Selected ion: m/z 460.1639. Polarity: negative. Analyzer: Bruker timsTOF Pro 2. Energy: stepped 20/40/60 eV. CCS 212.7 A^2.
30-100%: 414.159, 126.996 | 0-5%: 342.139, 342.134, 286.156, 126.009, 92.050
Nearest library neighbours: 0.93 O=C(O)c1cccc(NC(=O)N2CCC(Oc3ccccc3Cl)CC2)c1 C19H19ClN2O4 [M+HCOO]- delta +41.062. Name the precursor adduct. [M+HCOO]-. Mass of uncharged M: 415.1663. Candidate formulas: C22H26ClN3O3 (-1.4 ppm), C18H27FN3O5P (-3.7 ppm), C12H27ClFN9O2S (-5.8 ppm), C18H32Cl2FNO4 (-8.5 ppm); 125 CHNOPSFCl formulas within 10 ppm. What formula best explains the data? C22H26ClN3O3. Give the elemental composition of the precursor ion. C23H27ClN3O5-. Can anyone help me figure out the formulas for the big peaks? 414.159 C22H25ClN3O3-; 286.156 C16H20N3O2-; 126.996 C6H4ClO-. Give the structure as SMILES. CC(Oc1ccccc1Cl)C(=O)NC1CCN(CC(=O)Nc2ccccc2)CC1.
